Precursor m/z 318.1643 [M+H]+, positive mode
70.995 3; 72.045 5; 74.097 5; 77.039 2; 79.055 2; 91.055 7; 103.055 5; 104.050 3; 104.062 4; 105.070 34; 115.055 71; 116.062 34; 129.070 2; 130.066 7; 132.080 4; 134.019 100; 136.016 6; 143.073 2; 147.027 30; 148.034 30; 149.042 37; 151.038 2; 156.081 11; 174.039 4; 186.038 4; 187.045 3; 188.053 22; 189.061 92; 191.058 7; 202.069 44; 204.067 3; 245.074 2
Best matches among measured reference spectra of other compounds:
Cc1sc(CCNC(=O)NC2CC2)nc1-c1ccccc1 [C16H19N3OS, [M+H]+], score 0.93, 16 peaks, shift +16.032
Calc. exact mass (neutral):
317.1562
Possible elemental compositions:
C15H28NO2PS (-2.6 ppm), C17H23N3OS (+2.6 ppm), C22H20FN (-3.0 ppm), C16H25ClFNO2 (+3.9 ppm), C14H21F2N3O3 (+6.1 ppm); 31 CHNOPSFCl formulas within 10 ppm
Formula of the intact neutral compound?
C17H23N3OS
Interpreted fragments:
202.069 C12H12NS+; 189.061 C11H11NS+; 188.053 C11H10NS+; 186.038 C11H8NS+; 174.039 C10H8NS+; 74.097 C4H12N+; 72.045 C3H6NO+
Are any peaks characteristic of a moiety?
77.039 = phenyl
What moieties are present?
urea; benzene ring; thiazole
Connectivity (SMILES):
CCN(CC)C(=O)NCCc1nc(-c2ccccc2)c(C)s1
Which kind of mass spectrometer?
Bruker timsTOF Pro 2
Energy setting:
60 eV
Collision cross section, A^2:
175.1
